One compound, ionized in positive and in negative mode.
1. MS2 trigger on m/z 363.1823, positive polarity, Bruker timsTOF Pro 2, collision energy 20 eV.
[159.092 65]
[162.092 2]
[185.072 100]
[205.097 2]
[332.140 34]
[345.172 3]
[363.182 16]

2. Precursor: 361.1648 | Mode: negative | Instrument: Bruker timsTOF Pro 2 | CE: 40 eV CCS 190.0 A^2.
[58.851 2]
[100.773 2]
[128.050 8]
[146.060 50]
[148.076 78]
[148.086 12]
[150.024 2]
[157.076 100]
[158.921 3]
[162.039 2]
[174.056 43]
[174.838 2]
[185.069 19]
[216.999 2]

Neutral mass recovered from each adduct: 362.1750 from 363.1823 as [M+H]+, 362.1721 from 361.1648 as [M-H]-.
Q: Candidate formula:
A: C21H22N4O2
Q: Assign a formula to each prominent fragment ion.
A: from the [M-H]- precursor, 174.056 C10H8NO2-, 157.076 C10H9N2-, 148.076 C9H10NO-, 146.060 C9H8NO-, 128.050 C9H6N-
Q: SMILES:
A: C(Cc1cccc(C(=O)NC)c1)NC(=O)c1cn(C)nc1-c1ccccc1
